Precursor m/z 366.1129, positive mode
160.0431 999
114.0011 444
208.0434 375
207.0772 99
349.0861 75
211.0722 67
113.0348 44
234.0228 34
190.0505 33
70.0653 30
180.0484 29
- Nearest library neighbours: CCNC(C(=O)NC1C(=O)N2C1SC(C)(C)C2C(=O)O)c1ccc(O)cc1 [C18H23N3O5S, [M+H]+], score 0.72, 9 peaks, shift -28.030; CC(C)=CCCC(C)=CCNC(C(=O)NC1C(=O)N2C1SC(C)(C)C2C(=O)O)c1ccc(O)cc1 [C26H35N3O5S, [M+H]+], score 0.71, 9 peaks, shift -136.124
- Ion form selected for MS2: [M+H]+
- Candidate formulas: C18H21Cl2N3O (-1.5 ppm), C16H19N3O5S (+3.0 ppm), C14H16FN7O2S (-3.8 ppm), C16H19F4NO2S (-4.5 ppm), C15H22Cl2FN3O2 (-4.6 ppm); 53 CHNOPSFCl formulas within 5 ppm
- Based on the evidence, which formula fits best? C16H19N3O5S
- Which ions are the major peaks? 349.0861 C16H17N2O5S+, 234.0228 C11H8NO3S+, 211.0722 C9H11N2O4+, 208.0434 C10H10NO2S+, 207.0772 C10H11N2O3+, 160.0431 C6H10NO2S+, 114.0011 C4H4NOS+, 113.0348 C4H5N2O2+
- Predicted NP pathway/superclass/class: Amino acids and Peptides / β-lactams
- Can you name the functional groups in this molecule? carboxylic acid; amide; lactam; phenol; primary amine; thioether; benzene ring
- Which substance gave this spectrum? amoxicillin
- Enter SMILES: CC1(C)SC2C(NC(=O)C(N)c3ccc(O)cc3)C(=O)N2C1C(=O)O
- Documented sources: Podophyllum peltatum, Arundo donax
- Which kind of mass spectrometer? Orbitrap ID-X
- Collision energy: 15% (normalized)
